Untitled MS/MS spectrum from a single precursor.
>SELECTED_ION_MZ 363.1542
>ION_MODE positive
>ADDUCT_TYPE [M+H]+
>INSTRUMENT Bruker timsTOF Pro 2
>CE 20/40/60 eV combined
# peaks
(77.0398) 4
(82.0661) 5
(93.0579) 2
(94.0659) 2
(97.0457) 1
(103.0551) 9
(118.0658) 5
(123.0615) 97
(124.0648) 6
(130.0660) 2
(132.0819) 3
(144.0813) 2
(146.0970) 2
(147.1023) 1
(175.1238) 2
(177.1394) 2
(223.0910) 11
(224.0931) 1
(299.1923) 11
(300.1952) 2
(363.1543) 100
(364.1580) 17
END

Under [M+H]+, neutral M equals 363.1542 - 1.0073 = 362.1469 Da.
94 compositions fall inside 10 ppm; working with C19H23FN2O2S (+1.4 ppm; RDBE 9).
Fragment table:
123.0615 C8H8F+, loss of C11H16N2O2S
82.0661 C5H8N+, loss of C14H16FNO2S
The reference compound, c1ncccc1CC1CCN(S(=O)(=O)Cc2ccc(C)cc2F)CC1, has the formula C19H23FN2O2S.
